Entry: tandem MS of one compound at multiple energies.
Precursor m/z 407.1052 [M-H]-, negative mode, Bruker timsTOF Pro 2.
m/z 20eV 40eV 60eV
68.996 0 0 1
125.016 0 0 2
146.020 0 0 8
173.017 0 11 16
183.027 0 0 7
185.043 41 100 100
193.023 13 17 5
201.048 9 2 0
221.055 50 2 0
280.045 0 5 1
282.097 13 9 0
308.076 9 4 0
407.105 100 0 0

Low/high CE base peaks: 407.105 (C20H18F3N2O2S-) / 185.043 (C12H9S-).
Major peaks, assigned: 221.055 C8H8F3N2O2-; 193.023 C6H4F3N2O2-; 185.043 C12H9S-; 173.017 C6H3F2N2O2-
What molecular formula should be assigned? C20H19F3N2O2S
Give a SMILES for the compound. c1ccc2c(c1)CCc1cc(C(=O)N3CCCC3C(=O)NCC(F)(F)F)sc1-2
